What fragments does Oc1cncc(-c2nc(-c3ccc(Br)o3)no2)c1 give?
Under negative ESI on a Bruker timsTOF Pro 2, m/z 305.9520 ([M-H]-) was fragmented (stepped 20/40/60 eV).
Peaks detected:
78.9180:100[Br-] 305.9516:93[C11H5BrN3O3-] 198.0304:65[C10H4N3O2-] 199.0146:24 226.0259:21[C11H4N3O3-] 171.0195:14 182.0363:13[C10H4N3O-] 170.0361:10 89.9981:7 143.0254:7 147.0197:6[C7H3N2O2-] 183.0195:6 144.0194:4[C7H2N3O-] 119.0252:4[C6H3N2O-] 115.0293:3 142.0414:2
Ion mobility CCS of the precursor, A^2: 171.8
